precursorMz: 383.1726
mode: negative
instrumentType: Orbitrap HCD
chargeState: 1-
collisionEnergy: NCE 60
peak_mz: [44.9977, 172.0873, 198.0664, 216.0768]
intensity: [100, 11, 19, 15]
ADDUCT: [M+HCOO]-
PRECURSOR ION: C20H23N4O4-
FORMULA: C19H22N4O2
RDBE: 11
SMILES: Cn1c(=O)c2ccnn2c2ccc(C(=O)NC3CCCCCC3)cc21
NAME: N-CYCLOHEPTYL-5-METHYL-4-OXO-4H,5H-PYRAZOLO[1,5-A]QUINOXALINE-7-CARBOXAMIDE
